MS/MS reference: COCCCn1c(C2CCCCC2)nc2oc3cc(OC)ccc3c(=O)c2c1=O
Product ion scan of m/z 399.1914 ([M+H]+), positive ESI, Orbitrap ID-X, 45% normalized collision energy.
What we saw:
peaks = [(399.1922, 18, "C22H27N2O5+"), (367.1654, 19, "C21H23N2O4+"), (341.1499, 19, "C19H21N2O4+"), (327.1341, 100, "C18H19N2O4+"), (73.0644, 60, "C4H9O+"), (45.0333, 60, "C2H5O+")]
